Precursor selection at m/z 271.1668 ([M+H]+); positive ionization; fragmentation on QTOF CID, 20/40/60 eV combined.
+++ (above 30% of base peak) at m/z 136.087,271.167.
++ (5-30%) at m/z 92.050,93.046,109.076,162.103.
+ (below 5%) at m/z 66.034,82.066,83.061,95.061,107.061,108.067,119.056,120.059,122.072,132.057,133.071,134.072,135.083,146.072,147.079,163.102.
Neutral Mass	270.1593
Precursor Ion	C14H19N6+
Fragments	162.103 C9H12N3+, 136.087 C7H10N3+, 134.072 C7H8N3+, 93.046 C5H5N2+
Formula	C14H18N6
Rdbe	9
Groups	aniline nitrogen, piperazine, pyrimidine
Smiles	Cc1cc(N2CCN(c3nccnc3C)CC2)ncn1
